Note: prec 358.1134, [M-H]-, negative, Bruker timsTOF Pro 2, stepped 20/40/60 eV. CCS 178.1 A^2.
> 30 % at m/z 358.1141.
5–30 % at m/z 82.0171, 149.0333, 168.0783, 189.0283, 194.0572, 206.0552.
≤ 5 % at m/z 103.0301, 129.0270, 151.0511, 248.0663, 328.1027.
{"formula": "C14H16F3N5O3", "fragments": "194.0572 C8H8N3O3-; 189.0283 C7H4F3N2O-; 149.0333 C5H4F3N2-", "smiles": "Cc1cn(CC(=O)NC2COCC2Oc2cn[nH]c2)nc1C(F)(F)F"}
